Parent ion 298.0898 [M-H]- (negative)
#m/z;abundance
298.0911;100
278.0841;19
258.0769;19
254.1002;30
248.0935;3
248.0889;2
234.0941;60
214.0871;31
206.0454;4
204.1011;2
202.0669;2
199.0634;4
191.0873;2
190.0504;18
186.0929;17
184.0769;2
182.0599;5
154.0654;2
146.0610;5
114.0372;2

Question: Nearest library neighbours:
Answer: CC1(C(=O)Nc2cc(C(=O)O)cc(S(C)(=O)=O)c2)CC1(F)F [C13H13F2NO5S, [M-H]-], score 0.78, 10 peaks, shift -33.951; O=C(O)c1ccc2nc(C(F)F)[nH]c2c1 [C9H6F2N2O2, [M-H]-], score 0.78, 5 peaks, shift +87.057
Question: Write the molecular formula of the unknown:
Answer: C14H15F2NO4
Question: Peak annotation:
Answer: 278.0841 C14H13FNO4-; 258.0769 C14H12NO4-; 254.1002 C13H14F2NO2-; 234.0941 C13H13FNO2-; 214.0871 C13H12NO2-
Question: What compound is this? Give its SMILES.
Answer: COCc1cc(NC(=O)C2(C)CC2(F)F)cc(C(=O)O)c1
Question: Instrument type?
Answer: Bruker timsTOF Pro 2
Question: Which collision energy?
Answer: 20 eV
Question: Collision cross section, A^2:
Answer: 177.3
